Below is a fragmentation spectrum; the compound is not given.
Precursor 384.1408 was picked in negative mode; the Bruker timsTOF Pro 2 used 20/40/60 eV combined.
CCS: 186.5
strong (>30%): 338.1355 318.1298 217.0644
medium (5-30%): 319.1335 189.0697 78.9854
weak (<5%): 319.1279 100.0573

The [M+HCOO]- assignment implies a neutral mass of 384.1408 - 44.9982 = 339.1426 Da.
Elemental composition C13H23F2N3O3S (-0.7 ppm, RDBE 3), picked from 49 formulas within 10 ppm.
What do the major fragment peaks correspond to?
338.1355 C13H22F2N3O3S-, loss of formic acid from the adduct (CH2O2)
318.1298 C13H21FN3O3S-, loss of CH3FO2
78.9854 CH3O2S-, loss of C13H21F2N3O3
Fragment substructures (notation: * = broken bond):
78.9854 *S(C)(=O)=O
Hence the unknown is N1(C(=O)NCC2CCN(S(C)(=O)=O)CC2)CCCC1C(F)F, corresponding to C13H23F2N3O3S.
